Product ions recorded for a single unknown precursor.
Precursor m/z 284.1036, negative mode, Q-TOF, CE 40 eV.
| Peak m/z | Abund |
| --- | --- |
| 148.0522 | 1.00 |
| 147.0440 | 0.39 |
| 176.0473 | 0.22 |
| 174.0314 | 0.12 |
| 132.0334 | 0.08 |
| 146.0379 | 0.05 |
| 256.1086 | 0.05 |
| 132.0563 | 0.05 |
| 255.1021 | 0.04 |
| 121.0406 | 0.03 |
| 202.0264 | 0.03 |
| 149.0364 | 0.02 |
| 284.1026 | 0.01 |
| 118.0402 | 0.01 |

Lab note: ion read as [M-H]-, so M = 284.1036 + 1.0073 = 285.1109 Da.
Formula: C15H15N3O3, -1.6 ppm, RDBE 10 (one of 27 candidates at 10 ppm).
Top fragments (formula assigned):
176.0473 C8H6N3O2-, loss of C7H8O
174.0314 C8H4N3O2-, loss of C7H10O
148.0522 C7H6N3O-, loss of C8H8O2
146.0379 C7H4N3O-, loss of C8H10O2
132.0334 C7H4N2O-, loss of C8H10NO2
Note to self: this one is O=C(Nc1nc2cc3c(cc2[nH]1)OCO3)C1C2CCCC21, C15H15N3O3.
